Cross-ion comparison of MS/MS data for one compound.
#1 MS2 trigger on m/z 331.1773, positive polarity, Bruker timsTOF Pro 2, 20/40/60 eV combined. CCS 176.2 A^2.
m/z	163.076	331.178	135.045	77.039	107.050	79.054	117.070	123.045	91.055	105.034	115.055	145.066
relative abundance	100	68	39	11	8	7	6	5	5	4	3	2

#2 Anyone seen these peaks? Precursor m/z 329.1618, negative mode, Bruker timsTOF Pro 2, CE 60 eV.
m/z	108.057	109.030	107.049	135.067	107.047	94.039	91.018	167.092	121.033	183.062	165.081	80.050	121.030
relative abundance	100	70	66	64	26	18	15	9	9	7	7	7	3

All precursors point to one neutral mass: 330.1700 from 331.1773 as [M+H]+; 330.1691 from 329.1618 as [M-H]-.
From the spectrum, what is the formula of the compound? C17H22N4O3
Formula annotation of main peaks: from the [M+H]+ precursor, 163.076 C10H11O2+, 135.045 C8H7O2+, 107.050 C7H7O+, 79.054 C6H7+, 77.039 C6H5+
SMILES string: COC1CN(Cc2cccc3c2OCCCO3)CC1c1c[nH]nn1
